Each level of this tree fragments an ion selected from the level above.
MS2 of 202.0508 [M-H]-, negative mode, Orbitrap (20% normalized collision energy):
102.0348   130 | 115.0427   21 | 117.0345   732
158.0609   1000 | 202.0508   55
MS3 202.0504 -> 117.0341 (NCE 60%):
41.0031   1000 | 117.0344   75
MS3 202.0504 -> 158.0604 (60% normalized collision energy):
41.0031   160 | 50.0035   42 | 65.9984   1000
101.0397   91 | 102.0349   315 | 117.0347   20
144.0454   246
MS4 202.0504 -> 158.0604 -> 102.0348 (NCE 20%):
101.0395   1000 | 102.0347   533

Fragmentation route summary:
C11H8NO3- -(CO2)-> C10H8NO- -(C3H4O)-> C7H4N-
formula: C11H9NO3
smiles: Cc1noc(-c2ccccc2)c1C(=O)O
